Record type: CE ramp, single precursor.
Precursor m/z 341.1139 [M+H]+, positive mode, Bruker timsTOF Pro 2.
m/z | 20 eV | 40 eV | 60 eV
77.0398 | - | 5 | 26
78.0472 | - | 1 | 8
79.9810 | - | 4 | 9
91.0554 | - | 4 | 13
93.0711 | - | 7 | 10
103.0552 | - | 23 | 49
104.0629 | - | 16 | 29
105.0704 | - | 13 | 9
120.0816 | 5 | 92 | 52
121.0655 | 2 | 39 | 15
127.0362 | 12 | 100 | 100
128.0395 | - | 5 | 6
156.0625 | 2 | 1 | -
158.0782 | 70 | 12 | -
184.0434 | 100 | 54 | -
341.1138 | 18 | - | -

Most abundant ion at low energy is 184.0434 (C8H10NO2S+); at high energy it is 127.0362 (C7H5F2+).
Question: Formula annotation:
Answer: C16H18F2N2O2S
Question: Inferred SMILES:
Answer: CC(c1ccc(S(N)(=O)=O)cc1)N(C)Cc1cc(F)ccc1F
